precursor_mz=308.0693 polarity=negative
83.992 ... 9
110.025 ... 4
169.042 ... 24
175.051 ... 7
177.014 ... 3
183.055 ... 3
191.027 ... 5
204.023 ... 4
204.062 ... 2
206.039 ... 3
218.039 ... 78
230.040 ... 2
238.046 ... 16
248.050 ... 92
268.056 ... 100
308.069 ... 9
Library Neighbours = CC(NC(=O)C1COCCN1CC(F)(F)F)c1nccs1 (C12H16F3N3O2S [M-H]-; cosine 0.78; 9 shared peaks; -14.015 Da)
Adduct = [M-H]-
Neutral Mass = 309.0759
Candidate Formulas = C12H18F2NO2PS (+0.6 ppm), C11H14F3N3O2S (+2.2 ppm), C10H19ClF3NO2S (-3.7 ppm), C8H13ClFN7O3 (+4.3 ppm); 54 CHNOPSFCl formulas within 10 ppm
Formula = C11H14F3N3O2S
Smiles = O=C(NCc1nccs1)C1COCCN1CC(F)(F)F
Name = N-[(1,3-thiazol-2-yl)methyl]-4-(2,2,2-trifluoroethyl)morpholine-3-carboxamide
Instrument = Bruker timsTOF Pro 2
Collision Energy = 20 eV
Ccs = 162.7
